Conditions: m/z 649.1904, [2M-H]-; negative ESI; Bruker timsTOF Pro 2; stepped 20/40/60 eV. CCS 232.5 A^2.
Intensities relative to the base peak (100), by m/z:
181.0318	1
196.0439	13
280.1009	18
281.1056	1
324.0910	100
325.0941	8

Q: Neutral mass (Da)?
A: 325.0984
Q: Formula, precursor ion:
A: C30H37N2O10S2-
Q: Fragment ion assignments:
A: 324.0910 C15H18NO5S-; 280.1009 C14H18NO3S-; 196.0439 C9H10NO2S-
Q: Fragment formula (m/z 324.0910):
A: C15H18NO5S-
Q: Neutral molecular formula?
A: C15H19NO5S
Q: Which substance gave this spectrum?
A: 1-(2,3-dihydro-1H-indene-5-sulfonyl)-3-hydroxypiperidine-3-carboxylic acid
Q: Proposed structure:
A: O=C(O)C1(O)CCCN(S(=O)(=O)c2ccc3c(c2)CCC3)C1
